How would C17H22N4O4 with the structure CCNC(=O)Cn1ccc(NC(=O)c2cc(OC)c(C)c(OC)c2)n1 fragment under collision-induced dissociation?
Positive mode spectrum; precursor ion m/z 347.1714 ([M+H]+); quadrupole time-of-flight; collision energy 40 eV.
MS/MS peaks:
moz: [91.0553, 122.0358, 123.0816, 151.0767, 179.0710, 244.1091, 313.1310, 329.1617]
intensity: [0.118, 0.121, 0.101, 0.178, 1.000, 0.116, 0.070, 0.913]
assignment: ["C7H7+", "C5H4N3O+", "C8H11O+", "C9H11O2+", "C10H11O3+", "C13H14N3O2+", "C16H17N4O3+", "C17H21N4O3+"]
Ion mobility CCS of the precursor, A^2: 193.6
